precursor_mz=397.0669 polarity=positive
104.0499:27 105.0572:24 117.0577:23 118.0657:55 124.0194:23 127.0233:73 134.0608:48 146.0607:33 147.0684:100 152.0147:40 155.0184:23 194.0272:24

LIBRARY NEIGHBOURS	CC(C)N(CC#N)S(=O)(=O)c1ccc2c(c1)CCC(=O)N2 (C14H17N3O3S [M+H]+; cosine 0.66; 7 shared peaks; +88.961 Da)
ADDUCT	[M+H]+
NEUTRAL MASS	396.0591
FORMULA	C17H14F2N2O5S
FRAGMENTS	152.0147 C7H3FNO2+, 147.0684 C9H9NO+, 104.0499 C7H6N+
SMILES	c1(S(=O)(=O)Nc2cc(C(=O)OC)c(F)cc2F)ccc2c(c1)CCC(=O)N2
INSTRUMENT	Bruker timsTOF Pro 2
COLLISION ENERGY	60 eV
CCS	188.3
